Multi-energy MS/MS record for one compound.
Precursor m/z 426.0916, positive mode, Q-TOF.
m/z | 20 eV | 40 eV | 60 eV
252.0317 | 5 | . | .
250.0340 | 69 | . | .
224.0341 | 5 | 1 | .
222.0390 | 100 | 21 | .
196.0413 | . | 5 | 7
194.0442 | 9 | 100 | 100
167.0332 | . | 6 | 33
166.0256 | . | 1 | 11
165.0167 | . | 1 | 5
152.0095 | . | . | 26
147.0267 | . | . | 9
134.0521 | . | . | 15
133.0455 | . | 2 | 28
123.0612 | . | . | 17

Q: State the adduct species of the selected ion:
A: [M+H]+
Q: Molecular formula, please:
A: C21H16FN3O4S
Q: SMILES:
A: Cc1sc(=O)n(CC(=O)Nc2ccc3c(c2)C(=O)N(C)C3=O)c1-c1ccc(F)cc1
